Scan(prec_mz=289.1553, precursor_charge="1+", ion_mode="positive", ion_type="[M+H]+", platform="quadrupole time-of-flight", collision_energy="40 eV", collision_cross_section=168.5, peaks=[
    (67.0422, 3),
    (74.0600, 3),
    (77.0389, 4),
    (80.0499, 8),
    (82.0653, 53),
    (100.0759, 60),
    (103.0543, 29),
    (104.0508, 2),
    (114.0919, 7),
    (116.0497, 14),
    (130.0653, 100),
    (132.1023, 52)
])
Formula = C16H20N2O3
Rdbe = 8
Smiles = COC1CC(CO)N(C(=O)CCc2ccc(C#N)cc2)C1
Name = 4-{3-[(2S,4R)-2-(hydroxymethyl)-4-methoxypyrrolidin-1-yl]-3-oxopropyl}benzonitrile
